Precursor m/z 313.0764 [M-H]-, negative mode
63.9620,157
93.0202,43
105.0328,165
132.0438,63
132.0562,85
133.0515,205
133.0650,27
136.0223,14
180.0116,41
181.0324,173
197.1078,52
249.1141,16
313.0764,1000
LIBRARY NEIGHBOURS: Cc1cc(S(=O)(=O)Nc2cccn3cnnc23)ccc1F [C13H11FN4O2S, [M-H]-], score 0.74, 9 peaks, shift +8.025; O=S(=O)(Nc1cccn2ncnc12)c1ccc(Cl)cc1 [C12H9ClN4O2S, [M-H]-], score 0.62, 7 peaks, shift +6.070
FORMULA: C15H14N4O2S
RDBE: 11
GROUPS: sulfonamide; benzene ring; pyridine
NAME: N-{[1,2,4]TRIAZOLO[4,3-A]PYRIDIN-8-YL}-2,3-DIHYDRO-1H-INDENE-5-SULFONAMIDE
SMILES: O=S(=O)(Nc1cccn2cnnc12)c1ccc2c(c1)CCC2
INSTRUMENT: Orbitrap ID-X
COLLISION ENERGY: NCE 20/60 merged
